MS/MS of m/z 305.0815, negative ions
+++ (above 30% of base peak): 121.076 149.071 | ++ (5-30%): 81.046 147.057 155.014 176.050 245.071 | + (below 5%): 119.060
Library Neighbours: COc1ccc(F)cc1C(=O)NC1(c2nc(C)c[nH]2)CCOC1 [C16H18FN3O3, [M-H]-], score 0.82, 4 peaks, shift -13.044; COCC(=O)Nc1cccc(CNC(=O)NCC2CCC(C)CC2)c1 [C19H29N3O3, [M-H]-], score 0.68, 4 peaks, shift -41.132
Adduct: [M-H]-
Neutral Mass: 306.0884
Formula: C14H15ClN4O2
Fragments: 149.071 C8H9N2O-; 147.057 C8H7N2O-; 121.076 C7H9N2-
Smiles: Cc1c[nH]c(C2(NC(=O)c3ccncc3Cl)CCOC2)n1
Instrument: Bruker timsTOF Pro 2
Collision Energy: 40 eV
Ccs: 169.8
